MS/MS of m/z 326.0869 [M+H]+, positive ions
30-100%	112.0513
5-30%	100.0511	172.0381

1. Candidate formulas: C13H10F3N5O2 (+3.0 ppm), C18H15NO3S (+7.3 ppm), C12H12FN5O5 (-8.1 ppm), C16H7N9 (-8.7 ppm), C7H15ClF3N5O4 (+9.7 ppm); 69 CHNOPSFCl formulas within 10 ppm
2. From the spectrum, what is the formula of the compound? C13H10F3N5O2
3. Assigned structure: Cn1cnn(Cc2nc(-c3cccc(C(F)(F)F)c3)no2)c1=O
4. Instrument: Bruker timsTOF Pro 2
5. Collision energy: 40 eV
6. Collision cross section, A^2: 168.8
